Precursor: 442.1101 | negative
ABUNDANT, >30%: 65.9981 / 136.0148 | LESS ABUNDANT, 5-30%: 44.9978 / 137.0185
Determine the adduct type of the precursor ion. [M+Cl]-. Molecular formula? C18H19F2N5O4. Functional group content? alcohol, methoxy, benzene ring, pyrazole, pyrimidine, aryl fluoride. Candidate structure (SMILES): OCCn1cc(Nc2ncc(OCc3c(F)c(OC)cc(OC)c3F)cn2)cn1. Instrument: Orbitrap ID-X. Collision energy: NCE 60.
